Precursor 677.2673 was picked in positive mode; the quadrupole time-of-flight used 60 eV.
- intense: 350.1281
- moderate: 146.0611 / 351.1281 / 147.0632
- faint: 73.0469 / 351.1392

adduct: [2M+Na]+
formula: C18H18FN3O2
smiles: O=C(Cc1cccnc1)NC1CCCN(c2ccccc2F)C1=O
